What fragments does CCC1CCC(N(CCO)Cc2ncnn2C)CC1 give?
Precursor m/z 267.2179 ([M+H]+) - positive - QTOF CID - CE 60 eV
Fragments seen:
67.056 (3), 69.071 (82), 74.061 (52), 83.088 (4), 84.057 (100), 86.097 (3), 96.056 (3), 111.116 (3), 114.092 (4)
Ion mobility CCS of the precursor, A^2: 167.0
